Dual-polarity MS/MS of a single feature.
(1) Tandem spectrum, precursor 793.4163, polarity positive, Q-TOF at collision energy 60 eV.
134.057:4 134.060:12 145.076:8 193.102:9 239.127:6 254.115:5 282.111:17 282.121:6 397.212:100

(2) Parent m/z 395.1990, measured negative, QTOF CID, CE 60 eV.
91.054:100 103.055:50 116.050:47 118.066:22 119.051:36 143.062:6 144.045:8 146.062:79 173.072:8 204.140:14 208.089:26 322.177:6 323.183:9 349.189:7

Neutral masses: 396.2045 from 793.4163 as [2M+H]+; 396.2063 from 395.1990 as [M-H]-.
- Which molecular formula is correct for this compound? C23H28N2O4
- Major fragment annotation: from the [2M+H]+ precursor, 397.212 C23H29N2O4+, 282.111 C17H16NO3+, 145.076 C9H9N2+, 134.060 C8H8NO+
- Annotation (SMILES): CC1CN(Cc2ccc(C(=O)NC(Cc3ccccc3)C(=O)O)cc2)CC(C)O1
- Annotated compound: 2-({4-[(2,6-dimethylmorpholin-4-yl)methyl]phenyl}formamido)-3-phenylpropanoic acid
